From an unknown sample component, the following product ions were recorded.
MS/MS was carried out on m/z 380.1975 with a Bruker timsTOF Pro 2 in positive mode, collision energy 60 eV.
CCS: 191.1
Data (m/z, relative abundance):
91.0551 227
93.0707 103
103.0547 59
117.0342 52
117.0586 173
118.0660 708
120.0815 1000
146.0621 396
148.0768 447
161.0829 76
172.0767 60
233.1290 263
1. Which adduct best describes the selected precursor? [M+H]+
2. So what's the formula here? C22H25N3O3
3. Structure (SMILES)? Cc1ccc(C(=O)N2CCOCC2)cc1NCC(=O)N1CCc2ccccc21
